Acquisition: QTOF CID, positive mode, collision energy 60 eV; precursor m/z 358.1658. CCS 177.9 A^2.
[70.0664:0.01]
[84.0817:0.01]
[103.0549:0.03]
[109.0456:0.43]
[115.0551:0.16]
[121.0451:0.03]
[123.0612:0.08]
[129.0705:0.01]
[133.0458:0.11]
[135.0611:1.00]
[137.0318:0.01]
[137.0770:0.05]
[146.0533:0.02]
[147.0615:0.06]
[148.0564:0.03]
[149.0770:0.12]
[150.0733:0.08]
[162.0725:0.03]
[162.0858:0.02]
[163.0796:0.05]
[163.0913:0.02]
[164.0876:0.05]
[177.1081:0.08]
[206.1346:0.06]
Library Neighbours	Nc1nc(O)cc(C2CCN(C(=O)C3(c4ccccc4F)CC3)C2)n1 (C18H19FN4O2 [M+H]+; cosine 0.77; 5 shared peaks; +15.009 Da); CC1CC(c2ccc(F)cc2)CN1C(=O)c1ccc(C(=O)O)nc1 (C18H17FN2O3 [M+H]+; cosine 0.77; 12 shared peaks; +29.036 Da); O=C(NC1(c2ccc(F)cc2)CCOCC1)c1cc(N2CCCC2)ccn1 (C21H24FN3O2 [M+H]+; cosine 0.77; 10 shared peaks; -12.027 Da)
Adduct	[M+H]+
Candidate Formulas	C16H19F4N5 (+2.4 ppm), C10H24FN7O4S (-2.6 ppm), C15H29F2NO2S2 (-6.3 ppm), C24H23NS (+9.5 ppm); 55 CHNOPSFCl formulas within 10 ppm
Formula	C16H19F4N5
Fragments	135.0611 C9H8F+, 115.0551 C9H7+, 109.0456 C7H6F+
Groups	tertiary amine, benzene ring, pyrrolidine, trifluoromethyl, aryl fluoride
Smiles	CC1(C)C(c2ccccc2F)CCN1Cc1nnnn1CC(F)(F)F
